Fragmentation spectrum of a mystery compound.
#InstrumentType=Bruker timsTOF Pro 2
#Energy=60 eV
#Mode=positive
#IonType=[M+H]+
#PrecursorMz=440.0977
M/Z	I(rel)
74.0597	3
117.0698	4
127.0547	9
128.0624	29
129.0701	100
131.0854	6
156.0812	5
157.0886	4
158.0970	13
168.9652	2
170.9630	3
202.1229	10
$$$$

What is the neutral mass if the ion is [M+H]+? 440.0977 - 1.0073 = 439.0904 Da.
Allowing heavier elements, C22H22BrN3O2 fits at +2.0 ppm (RDBE 13).
The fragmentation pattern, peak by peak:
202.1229 C13H16NO+, loss of C9H7BrN2O
158.0970 C11H12N+, loss of C11H11BrN2O2
129.0701 C10H9+, loss of C12H14BrN3O2
128.0624 C10H8+, loss of C12H15BrN3O2
127.0547 C10H7+, loss of C12H16BrN3O2
Cleaved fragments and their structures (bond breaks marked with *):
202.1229 *CN1CCOC2(CCc3ccccc32)C1
129.0701 *CC1(*)CCc2ccccc21
128.0624 *CC1(*)CCc2ccccc21
127.0547 *CC1(*)CCc2ccccc21
Hence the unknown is c1(CN2CCOC3(CCc4ccccc43)C2)nc(Cc2cccc(Br)c2)no1, corresponding to C22H22BrN3O2.
